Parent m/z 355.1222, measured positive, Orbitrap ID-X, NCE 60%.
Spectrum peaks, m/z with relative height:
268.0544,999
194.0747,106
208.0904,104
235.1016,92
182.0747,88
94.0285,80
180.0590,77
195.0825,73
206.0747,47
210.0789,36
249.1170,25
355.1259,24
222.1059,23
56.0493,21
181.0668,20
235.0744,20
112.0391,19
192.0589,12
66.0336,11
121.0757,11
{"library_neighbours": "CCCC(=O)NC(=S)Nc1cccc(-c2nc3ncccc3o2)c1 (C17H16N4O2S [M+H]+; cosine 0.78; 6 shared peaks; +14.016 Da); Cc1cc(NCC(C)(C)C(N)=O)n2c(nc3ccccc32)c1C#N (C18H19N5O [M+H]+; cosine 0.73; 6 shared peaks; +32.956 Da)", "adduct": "[M+H]+", "formula": "C18H18N4O2S", "precursor_ion": "C18H19N4O2S+", "smiles": "Cc1cc(-c2nc3ncccc3o2)ccc1NC(=S)NC(=O)C(C)C"}
